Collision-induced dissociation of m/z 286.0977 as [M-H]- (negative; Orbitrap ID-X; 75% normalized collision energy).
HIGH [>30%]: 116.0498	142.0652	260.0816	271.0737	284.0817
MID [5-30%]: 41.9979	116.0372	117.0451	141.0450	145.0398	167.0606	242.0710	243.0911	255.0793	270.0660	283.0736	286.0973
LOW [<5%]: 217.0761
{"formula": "C18H13N3O", "smiles": "c12ccncc1c(=O)n1c(c2)-c2[nH]c3ccccc3c2CC1", "name": "Parvine"}
